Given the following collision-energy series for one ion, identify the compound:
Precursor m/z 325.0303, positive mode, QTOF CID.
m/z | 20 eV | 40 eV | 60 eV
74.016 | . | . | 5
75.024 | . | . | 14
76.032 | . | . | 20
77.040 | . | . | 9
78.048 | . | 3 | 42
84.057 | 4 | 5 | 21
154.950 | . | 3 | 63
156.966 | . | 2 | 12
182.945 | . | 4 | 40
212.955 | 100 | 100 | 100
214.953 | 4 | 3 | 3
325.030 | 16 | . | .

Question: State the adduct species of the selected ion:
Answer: [M+H]+
Question: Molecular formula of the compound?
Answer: C12H13BrN4O2
Question: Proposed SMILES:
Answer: c1c(CNCc2nncn2C)cc(Br)c2c1OCO2
